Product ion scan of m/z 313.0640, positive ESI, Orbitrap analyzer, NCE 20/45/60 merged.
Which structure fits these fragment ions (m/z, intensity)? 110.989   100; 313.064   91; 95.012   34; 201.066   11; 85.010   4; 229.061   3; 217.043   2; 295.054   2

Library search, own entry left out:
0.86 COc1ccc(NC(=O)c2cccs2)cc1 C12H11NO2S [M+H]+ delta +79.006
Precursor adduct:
[M+H]+
Neutral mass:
312.0569
Formulas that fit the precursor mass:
C16H12N2O3S (-0.4 ppm), C19H8F4 (+1.6 ppm), C9H9FN8O2S (+4.5 ppm); 39 CHNOPSFCl formulas within 5 ppm
Identify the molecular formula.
C16H12N2O3S
Fragmentation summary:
229.061 C12H9N2O3+; 201.066 C11H9N2O2+; 110.989 C5H3OS+; 95.012 C5H3O2+; 85.010 C4H5S+
Functional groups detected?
amide; benzene ring; furan; thiophene
Can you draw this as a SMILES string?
O=C(Nc1ccc(NC(=O)c2cccs2)cc1)c1ccco1
